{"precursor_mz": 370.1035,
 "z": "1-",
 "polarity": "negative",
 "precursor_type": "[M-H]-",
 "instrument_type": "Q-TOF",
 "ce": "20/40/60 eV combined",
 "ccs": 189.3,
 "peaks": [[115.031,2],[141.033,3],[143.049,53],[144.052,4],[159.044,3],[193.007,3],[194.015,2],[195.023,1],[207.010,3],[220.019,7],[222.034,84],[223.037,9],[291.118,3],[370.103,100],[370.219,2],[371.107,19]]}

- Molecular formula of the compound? C19H18FN3O2S
- Any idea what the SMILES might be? CS(=O)(=O)c1ccc2ncnc(NC3CCCc4cc(F)ccc43)c2c1
